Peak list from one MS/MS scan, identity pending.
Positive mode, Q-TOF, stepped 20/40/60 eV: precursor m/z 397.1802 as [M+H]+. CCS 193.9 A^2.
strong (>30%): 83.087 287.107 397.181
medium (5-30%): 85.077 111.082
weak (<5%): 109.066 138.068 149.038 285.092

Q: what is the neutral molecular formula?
C19H28N2O5S
Compound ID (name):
1-(2,5-dimethoxybenzenesulfonyl)-4-(1-ethylcyclobutanecarbonyl)piperazine
Connectivity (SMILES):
CCC1(C(=O)N2CCN(S(=O)(=O)c3cc(OC)ccc3OC)CC2)CCC1
